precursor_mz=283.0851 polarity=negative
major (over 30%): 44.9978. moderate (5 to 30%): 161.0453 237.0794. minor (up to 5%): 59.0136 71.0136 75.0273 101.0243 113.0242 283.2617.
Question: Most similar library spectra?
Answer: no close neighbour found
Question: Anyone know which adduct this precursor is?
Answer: [M+HCOO]-
Question: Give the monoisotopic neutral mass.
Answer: 238.0875
Question: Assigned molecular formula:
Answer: C9H18O5S
Question: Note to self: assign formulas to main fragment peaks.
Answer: 237.0794 C9H17O5S-; 161.0453 C6H9O5-; 113.0242 C5H5O3-; 101.0243 C4H5O3-; 59.0136 C2H3O2-
Question: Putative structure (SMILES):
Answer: CC(C)SC1OC(CO)C(O)C(O)C1O
Question: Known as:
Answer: IPTG
Question: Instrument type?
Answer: Orbitrap ID-X, MSn scans merged into one pseudo-MS2
Question: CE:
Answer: stepped or merged NCE 15/20/40/60
